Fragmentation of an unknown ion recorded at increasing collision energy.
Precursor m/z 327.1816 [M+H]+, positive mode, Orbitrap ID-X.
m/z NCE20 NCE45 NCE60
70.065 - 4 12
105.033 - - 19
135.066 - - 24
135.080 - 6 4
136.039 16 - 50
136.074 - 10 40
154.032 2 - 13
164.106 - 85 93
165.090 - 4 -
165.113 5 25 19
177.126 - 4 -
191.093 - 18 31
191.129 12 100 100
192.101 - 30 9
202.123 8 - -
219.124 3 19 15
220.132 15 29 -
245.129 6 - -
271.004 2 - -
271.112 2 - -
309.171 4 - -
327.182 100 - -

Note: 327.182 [C18H23N4O2+] is the top peak at low CE, replaced by 191.129 [C10H15N4+] once the energy is high.
Question: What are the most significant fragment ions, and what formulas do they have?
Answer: 219.124 C11H15N4O+; 192.101 C9H12N4O+; 191.129 C10H15N4+; 191.093 C9H11N4O+; 165.113 C8H13N4+; 164.106 C8H12N4+; 136.074 C6H8N4+; 135.066 C6H7N4+
Question: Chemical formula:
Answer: C18H22N4O2
Question: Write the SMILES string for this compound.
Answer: C1CCN(c2cc(NC(=O)C(C)Oc3cccc(C)c3)ncn2)C1
